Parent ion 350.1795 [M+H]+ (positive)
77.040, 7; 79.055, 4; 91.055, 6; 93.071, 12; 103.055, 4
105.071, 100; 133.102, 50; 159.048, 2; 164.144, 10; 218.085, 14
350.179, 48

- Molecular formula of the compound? C19H27NO3S
- Major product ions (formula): 218.085 C9H16NO3S+, 164.144 C11H18N+, 133.102 C10H13+, 105.071 C8H9+, 93.071 C7H9+, 91.055 C7H7+, 79.055 C6H7+, 77.040 C6H5+
- Class-specific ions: 91.055 = benzyl/tropylium, 77.040 = phenyl
- Functional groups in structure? amide; sulfone; benzene ring
- Output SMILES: Cc1ccc(CC(C)N(C)C(=O)C2CC23CCS(=O)(=O)CC3)cc1
- Instrument: Bruker timsTOF Pro 2
- CE: stepped 20/40/60 eV
- Collision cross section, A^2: 177.8
